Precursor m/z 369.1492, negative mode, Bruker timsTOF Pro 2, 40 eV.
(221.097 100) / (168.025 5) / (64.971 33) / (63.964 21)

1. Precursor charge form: [M-H]-
2. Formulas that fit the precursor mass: C17H26N2O5S (+0.6 ppm), C14H25ClF2N4O3 (-5.0 ppm), C20H28ClFOS (+8.5 ppm); 84 CHNOPSFCl formulas within 10 ppm
3. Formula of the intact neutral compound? C17H26N2O5S
4. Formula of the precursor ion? C17H25N2O5S-
5. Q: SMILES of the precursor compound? COC1CC(CN(C)S(=O)(=O)c2cc(C(=O)O)c(C)cc2C)N(C)C1
6. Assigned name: 5-({[(2S,4S)-4-methoxy-1-methylpyrrolidin-2-yl]methyl}(methyl)sulfamoyl)-2,4-dimethylbenzoic acid
